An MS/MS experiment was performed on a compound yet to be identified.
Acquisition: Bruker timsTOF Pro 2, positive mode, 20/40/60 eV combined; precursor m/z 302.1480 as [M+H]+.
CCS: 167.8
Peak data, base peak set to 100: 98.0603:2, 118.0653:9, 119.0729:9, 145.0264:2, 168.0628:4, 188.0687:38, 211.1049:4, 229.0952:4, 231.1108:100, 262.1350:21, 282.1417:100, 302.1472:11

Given [M+H]+, one obtains M = 302.1480 - 1.0073 = 301.1407 Da.
29 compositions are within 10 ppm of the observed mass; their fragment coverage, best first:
C14H18F3N3O +1.7 ppm, 93%
C9H24FN5OS2 +0.3 ppm, 89%
C8H20FN5O6 +3.2 ppm, 88%
Formula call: C14H18F3N3O | +1.7 ppm | RDBE 6
Sub-formulas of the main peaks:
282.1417 C14H18F2N3O+, loss of hydrogen fluoride (FH)
262.1350 C14H17FN3O+, loss of F2H2
231.1108 C11H14F3N2+, loss of C3H5NO
229.0952 C11H12F3N2+, loss of C3H7NO
188.0687 C9H9F3N+, loss of C5H10N2O
119.0729 C8H9N+, loss of C6H10F3N2O
118.0653 C8H8N+, loss of C6H11F3N2O
Substructures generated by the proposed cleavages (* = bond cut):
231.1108 *N1CCN(c2ccc(C(F)(F)F)cc2)CC1
229.0952 *N1CCN(c2ccc(C(F)(F)F)cc2)CC1
Everything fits 2-amino-1-{4-[4-(trifluoromethyl)phenyl]piperazin-1-yl}propan-1-one, C14H18F3N3O, SMILES CC(N)C(=O)N1CCN(c2ccc(C(F)(F)F)cc2)CC1.
